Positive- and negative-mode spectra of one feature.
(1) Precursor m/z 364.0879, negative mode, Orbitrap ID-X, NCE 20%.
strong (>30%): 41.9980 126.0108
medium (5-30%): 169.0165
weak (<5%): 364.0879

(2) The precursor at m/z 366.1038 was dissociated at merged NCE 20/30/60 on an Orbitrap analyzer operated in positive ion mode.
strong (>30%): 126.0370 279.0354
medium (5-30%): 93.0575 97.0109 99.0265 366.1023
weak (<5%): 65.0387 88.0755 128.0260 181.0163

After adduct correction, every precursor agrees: 365.0952 from 364.0879 as [M-H]-; 365.0965 from 366.1038 as [M+H]+.
{"formula": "C17H20ClN3O2S", "fragments": "from the [M+H]+ precursor, 279.0354 C13H12ClN2OS+; 126.0370 C6H8NS+; 99.0265 C5H7S+; 97.0109 C5H5S+; 93.0575 C6H7N+", "smiles": "O=C(NCC(c1cccs1)N1CCOCC1)Nc1cccc(Cl)c1"}
